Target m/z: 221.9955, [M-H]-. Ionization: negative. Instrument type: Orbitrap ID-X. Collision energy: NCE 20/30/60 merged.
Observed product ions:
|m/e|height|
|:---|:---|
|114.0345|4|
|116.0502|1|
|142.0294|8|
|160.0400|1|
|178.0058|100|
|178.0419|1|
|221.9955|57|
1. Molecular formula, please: C10H6ClNO3
2. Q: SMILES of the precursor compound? O=C(O)c1c[nH]c2ccc(Cl)cc2c1=O
